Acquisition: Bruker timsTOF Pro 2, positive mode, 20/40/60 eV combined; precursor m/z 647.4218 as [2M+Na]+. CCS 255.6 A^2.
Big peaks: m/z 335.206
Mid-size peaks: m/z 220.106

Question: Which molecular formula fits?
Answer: C15H28N4O3
Question: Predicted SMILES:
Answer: CN1CCN(C(=O)CCNC(=O)N2CCCC(CO)C2)CC1
